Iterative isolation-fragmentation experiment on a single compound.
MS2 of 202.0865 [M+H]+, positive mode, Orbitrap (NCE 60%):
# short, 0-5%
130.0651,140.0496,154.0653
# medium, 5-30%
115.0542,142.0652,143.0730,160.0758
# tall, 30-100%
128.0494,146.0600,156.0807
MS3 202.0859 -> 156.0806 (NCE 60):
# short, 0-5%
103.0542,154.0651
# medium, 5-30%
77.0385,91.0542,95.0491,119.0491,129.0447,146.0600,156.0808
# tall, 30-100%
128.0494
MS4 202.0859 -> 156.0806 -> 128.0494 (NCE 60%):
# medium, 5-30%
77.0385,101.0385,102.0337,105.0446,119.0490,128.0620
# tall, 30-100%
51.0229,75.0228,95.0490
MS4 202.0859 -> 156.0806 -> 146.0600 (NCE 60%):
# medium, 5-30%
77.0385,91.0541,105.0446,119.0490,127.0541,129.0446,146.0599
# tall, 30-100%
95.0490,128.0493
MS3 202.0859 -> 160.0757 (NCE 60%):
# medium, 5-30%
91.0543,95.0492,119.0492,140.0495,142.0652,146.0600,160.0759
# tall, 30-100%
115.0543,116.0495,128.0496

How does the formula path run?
C12H12NO2+ -(CH2O2)-> C11H10N+ -(C2H4)-> C9H6N+
C12H12NO2+ -(C2H2O)-> C10H10NO+
Formula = C12H11NO2
Smiles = O=C(O)CCc1ccc2ccccc2n1
Name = 2-quinolinepropanoic acid
